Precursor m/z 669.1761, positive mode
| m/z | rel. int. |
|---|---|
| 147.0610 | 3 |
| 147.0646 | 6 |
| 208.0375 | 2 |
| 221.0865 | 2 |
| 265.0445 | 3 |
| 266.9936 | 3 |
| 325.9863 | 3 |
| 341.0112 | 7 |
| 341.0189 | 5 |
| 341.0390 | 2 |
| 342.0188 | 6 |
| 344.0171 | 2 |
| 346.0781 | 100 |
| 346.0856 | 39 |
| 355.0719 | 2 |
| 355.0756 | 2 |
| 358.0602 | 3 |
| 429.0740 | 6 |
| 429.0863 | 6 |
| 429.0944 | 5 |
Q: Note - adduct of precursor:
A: [2M+Na]+
Q: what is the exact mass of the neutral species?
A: 323.0940
Q: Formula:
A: C14H17N3O4S
Q: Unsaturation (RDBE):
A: 8
Q: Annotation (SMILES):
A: CCn1cc(C2CS(=O)(=O)CCN2C(=O)c2ccco2)cn1
Q: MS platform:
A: Bruker timsTOF Pro 2
Q: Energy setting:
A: stepped 20/40/60 eV
